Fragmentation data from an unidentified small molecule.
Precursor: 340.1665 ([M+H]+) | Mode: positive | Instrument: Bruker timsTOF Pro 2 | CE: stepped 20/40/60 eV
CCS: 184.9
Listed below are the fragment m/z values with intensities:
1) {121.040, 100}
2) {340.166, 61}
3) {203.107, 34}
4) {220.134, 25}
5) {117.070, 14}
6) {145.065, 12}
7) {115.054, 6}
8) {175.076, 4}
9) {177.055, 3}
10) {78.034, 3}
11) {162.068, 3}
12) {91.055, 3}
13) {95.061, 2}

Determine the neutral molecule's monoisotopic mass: 339.1583. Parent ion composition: C19H22N3O3+. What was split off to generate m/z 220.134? C6H4N2O. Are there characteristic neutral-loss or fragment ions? 91.055 = benzyl/tropylium. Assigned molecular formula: C19H21N3O3. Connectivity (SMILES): O=C(Nc1cccnc1)N1CCCC1c1ccc2c(c1)OCCCO2. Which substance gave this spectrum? 2-(3,4-dihydro-2H-1,5-benzodioxepin-7-yl)-N-(pyridin-3-yl)pyrrolidine-1-carboxamide.
